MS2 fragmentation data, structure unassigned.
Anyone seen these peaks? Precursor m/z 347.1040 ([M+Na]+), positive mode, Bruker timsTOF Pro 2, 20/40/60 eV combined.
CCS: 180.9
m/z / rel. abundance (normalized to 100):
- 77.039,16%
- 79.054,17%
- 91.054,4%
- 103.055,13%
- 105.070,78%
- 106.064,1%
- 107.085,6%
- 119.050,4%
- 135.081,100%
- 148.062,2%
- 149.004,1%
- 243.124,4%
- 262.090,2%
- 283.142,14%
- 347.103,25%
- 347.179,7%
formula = C15H20N2O4S
name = 2-{[(2-methoxy-5-methylphenyl)methanesulfonyl]methyl}-5-(propan-2-yl)-1,3,4-oxadiazole
smiles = COc1ccc(C)cc1CS(=O)(=O)Cc1nnc(C(C)C)o1
